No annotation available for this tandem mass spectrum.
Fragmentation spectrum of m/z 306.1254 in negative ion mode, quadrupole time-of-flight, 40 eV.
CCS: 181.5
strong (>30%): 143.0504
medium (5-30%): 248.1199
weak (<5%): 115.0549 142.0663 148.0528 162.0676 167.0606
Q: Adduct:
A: [M-H]-
Q: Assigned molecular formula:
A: C18H17N3O2
Q: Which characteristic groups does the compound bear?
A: amide, benzene ring, pyrazole
Q: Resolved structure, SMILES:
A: O=C(COc1ccc2ccccc2c1)Nc1cc(C2CC2)n[nH]1
Q: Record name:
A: N-(3-cyclopropyl-1H-pyrazol-5-yl)-2-(naphthalen-2-yloxy)acetamide
